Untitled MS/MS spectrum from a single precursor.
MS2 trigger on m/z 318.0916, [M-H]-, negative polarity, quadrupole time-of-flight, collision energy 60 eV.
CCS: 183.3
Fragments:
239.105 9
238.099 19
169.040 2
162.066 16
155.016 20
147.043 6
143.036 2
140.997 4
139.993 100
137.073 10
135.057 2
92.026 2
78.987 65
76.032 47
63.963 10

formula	C15H17N3O3S
rdbe	9
groups	amide, benzene ring, pyrimidine
smiles	CCc1cc(NC(=O)c2ccc(S(C)(=O)=O)cc2)nc(C)n1
name	N-(6-ethyl-2-methylpyrimidin-4-yl)-4-methanesulfonylbenzamide
